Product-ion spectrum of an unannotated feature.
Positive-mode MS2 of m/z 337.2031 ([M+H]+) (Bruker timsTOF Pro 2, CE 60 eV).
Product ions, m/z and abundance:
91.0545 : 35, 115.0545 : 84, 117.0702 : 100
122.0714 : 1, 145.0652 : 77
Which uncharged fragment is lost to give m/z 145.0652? C10H16N4
Based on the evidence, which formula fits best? C20H24N4O
Annotated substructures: amide, aniline nitrogen, benzene ring
Which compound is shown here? 1-(2,3-dihydro-1H-indene-5-carbonyl)-4-(6-methylpyridazin-3-yl)-1,4-diazepane
Top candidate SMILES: Cc1ccc(N2CCCN(C(=O)c3ccc4c(c3)CCC4)CC2)nn1
